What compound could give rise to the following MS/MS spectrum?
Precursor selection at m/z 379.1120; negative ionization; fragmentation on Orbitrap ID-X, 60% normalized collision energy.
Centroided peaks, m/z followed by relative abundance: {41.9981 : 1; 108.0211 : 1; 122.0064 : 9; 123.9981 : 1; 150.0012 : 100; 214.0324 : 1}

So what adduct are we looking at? [M-H]-. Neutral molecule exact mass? 380.1195. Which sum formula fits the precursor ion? C21H19N2O3S-. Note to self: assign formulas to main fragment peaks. 150.0012 C7H4NOS-; 122.0064 C6H4NS-. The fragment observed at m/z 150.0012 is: C7H4NOS-. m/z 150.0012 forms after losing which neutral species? C14H15NO2. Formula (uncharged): C21H20N2O3S. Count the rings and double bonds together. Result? 13. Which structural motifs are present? amide; methoxy; thioether; benzene ring; pyridine. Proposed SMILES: COc1ccc(OCC(=O)Nc2ccc(SCc3cccnc3)cc2)cc1.
